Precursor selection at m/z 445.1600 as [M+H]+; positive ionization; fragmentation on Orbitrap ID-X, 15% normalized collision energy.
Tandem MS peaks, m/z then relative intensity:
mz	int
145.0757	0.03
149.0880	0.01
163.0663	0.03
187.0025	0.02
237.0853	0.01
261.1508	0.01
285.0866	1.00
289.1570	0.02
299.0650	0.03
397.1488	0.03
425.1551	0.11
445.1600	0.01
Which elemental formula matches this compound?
C21H22F2N6OS
Write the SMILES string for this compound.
N1(C(=O)c2ccccc2SC(F)F)CCN(Cc2nnnn2-c2ccc(C)cc2)CC1
